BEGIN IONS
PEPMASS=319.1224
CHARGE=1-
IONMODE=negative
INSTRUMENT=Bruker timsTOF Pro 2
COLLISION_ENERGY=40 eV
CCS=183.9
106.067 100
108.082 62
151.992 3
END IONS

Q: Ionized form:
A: [M-H]-
Q: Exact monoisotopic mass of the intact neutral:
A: 320.1292
Q: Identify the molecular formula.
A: C17H21ClN2O2
Q: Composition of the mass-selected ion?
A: C17H20ClN2O2-
Q: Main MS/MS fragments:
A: 151.992 C7H3ClNO-; 108.082 C7H10N-; 106.067 C7H8N-
Q: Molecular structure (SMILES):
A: CCOc1ccc(CNC(=O)C2(C#N)CCCCC2)cc1Cl
